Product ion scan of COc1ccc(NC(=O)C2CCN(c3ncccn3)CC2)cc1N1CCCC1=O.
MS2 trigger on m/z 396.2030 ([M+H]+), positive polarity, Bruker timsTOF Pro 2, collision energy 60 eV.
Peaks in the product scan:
79.030;0.118 = C4H3N2+ | 81.046;0.028 = C4H5N2+ | 96.056;0.069 = C4H6N3+ | 106.041;0.041 = C5H4N3+ | 107.061;0.032 = C6H7N2+ | 108.056;1.000 = C5H6N3+ |
119.061;0.029 = C7H7N2+ | 120.056;0.035 = C6H6N3+ | 133.064;0.035 = C9H9O+ | 134.072;0.874 = C7H8N3+ | 136.064;0.037 | 145.076;0.048 = C9H9N2+ |
146.072;0.060 = C8H8N3+ | 147.079;0.050 = C10H11O+ | 157.064;0.025 | 160.087;0.085 = C9H10N3+ | 162.103;0.543 = C9H12N3+ | 172.087;0.145 = C10H10N3+ |
190.098;0.073 = C10H12N3O+ | 192.090;0.091
CCS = 188.2
